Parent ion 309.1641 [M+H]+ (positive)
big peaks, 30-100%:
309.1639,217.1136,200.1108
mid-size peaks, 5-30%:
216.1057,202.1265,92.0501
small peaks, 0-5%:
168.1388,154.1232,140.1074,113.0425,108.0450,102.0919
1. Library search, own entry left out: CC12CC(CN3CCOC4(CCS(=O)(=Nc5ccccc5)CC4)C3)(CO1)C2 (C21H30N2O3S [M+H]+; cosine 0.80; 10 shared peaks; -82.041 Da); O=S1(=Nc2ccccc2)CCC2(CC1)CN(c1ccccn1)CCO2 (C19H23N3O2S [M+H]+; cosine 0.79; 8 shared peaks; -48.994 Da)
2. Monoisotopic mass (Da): 308.1558
3. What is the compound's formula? C16H24N2O2S
4. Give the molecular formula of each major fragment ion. 216.1057 C10H18NO2S+; 200.1108 C10H18NOS+; 168.1388 C10H18NO+; 154.1232 C9H16NO+; 92.0501 C6H6N+
5. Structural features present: tertiary amine, benzene ring, morpholine
6. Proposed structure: c1cccc(N=S2(=O)CCC3(CC2)CN(CC)CCO3)c1
7. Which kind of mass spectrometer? Bruker timsTOF Pro 2
8. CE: 20 eV
9. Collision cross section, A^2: 171.5
